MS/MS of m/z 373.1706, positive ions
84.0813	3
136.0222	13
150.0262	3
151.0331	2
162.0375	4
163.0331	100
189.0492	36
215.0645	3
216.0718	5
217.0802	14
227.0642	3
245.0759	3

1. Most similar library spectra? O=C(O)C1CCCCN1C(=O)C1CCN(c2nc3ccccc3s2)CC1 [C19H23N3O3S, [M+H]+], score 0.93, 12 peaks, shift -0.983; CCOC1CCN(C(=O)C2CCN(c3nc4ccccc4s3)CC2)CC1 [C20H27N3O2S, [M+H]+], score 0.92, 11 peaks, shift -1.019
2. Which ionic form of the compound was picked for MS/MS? [M+H]+
3. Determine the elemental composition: C19H24N4O2S
4. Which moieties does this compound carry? amide; benzene ring; piperidine; thiazole
5. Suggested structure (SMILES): NC(=O)C1CCCN(C(=O)C2CCN(c3nc4ccccc4s3)CC2)C1
6. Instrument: Bruker timsTOF Pro 2
7. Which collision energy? 60 eV
8. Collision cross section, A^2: 179.9
